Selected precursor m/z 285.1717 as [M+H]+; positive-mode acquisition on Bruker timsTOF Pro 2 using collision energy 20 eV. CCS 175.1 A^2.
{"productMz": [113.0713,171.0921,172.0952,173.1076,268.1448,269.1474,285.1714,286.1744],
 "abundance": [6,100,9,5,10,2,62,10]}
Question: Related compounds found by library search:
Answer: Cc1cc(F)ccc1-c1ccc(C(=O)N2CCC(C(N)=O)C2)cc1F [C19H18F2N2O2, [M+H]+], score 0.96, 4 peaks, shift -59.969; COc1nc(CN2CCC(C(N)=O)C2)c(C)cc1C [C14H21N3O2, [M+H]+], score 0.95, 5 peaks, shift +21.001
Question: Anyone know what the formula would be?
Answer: C16H20N4O
Question: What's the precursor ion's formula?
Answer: C16H21N4O+
Question: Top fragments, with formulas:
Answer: 268.1448 C16H18N3O+; 173.1076 C11H13N2+; 171.0921 C11H11N2+; 113.0713 C5H9N2O+
Question: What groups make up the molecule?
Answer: amide; tertiary amine; benzene ring; pyrrolidine; pyrazole
Question: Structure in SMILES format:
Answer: Cn1cc(-c2cccc(CN3CCC(C(N)=O)C3)c2)cn1
